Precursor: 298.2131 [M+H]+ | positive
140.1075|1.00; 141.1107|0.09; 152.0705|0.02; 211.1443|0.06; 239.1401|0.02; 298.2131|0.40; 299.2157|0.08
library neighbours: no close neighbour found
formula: C15H27N3O3
smiles: CC(C)NC(=O)CCNC(=O)C1(N2CCOCC2)CCC1
instrument: Bruker timsTOF Pro 2
collision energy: 20 eV
ccs: 174.1
